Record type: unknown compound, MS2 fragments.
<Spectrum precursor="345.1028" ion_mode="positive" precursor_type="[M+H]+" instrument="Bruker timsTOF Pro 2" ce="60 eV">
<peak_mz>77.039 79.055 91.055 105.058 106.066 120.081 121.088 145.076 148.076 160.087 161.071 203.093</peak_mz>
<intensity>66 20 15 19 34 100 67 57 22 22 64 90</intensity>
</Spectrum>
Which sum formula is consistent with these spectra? C16H16N4O3S. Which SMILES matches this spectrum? CN(C)c1cccc(-c2nnc(NS(=O)(=O)c3ccccc3)o2)c1.
